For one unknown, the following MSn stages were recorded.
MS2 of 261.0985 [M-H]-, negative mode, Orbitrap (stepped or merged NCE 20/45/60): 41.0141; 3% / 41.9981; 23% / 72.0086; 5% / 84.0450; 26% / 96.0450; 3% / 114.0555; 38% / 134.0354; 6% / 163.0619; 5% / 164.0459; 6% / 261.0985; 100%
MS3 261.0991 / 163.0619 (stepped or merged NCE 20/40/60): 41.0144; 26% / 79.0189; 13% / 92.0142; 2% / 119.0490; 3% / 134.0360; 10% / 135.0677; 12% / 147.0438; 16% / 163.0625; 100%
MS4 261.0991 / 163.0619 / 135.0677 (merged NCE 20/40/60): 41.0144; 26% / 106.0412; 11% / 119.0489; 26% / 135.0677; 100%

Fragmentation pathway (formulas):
C12H13N4O3-, minus C5H6O2 gives C7H7N4O-, minus CO gives C6H7N4-
Candidate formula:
C12H14N4O3
Annotation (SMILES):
O=C(NCc1nc(-c2ccco2)n[nH]1)C1CCCO1
